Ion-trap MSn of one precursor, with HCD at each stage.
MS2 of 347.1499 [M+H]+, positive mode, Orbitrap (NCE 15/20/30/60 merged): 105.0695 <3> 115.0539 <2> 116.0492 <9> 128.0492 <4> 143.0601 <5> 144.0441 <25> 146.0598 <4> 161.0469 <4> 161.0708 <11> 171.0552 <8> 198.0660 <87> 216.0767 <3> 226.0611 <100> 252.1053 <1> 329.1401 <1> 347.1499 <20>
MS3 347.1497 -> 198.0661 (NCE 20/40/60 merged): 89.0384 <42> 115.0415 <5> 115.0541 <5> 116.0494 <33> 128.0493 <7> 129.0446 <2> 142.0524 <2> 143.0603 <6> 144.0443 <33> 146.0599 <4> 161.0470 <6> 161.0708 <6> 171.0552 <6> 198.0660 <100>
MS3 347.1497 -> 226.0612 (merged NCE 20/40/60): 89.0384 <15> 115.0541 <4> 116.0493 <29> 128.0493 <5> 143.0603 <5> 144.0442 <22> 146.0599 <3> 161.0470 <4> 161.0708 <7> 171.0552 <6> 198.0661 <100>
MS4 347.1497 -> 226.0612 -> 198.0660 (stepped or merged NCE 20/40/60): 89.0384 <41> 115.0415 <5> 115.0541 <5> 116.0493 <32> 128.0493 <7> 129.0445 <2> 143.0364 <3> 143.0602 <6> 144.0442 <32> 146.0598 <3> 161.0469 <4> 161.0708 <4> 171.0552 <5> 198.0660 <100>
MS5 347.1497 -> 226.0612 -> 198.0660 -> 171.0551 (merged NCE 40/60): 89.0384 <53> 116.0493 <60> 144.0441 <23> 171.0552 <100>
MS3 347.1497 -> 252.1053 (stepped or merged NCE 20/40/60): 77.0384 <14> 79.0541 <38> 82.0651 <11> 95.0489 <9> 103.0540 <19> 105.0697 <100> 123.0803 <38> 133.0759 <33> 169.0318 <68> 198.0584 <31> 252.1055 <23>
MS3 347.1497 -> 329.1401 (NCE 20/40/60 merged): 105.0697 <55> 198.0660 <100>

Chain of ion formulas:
C20H19N4O2+ -(C9H11NO)-> C11H8N3O+
C20H19N4O2+ -(C8H11N)-> C12H8N3O2+ -(CO)-> C11H8N3O+ -(CHN)-> C10H7N2O+
C20H19N4O2+ -(H2O)-> C20H17N4O+
Formula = C20H18N4O2
Smiles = O=C(Cn1c(-c2nnco2)cc2ccccc21)NCCc1ccccc1
